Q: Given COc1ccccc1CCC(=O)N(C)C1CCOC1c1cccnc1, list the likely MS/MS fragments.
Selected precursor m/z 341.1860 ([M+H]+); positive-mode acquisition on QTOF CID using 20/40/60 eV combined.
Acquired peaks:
m/z,相対強度
341.1871,1000
148.0762,816
121.0654,242
179.1183,170
91.0549,164
131.0511,120
130.0656,78
161.1079,62
